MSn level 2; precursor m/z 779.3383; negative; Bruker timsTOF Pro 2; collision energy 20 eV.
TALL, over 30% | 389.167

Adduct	[2M-H]-
Neutral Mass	390.1726
Formula	C19H26N4O3S
Rdbe	9
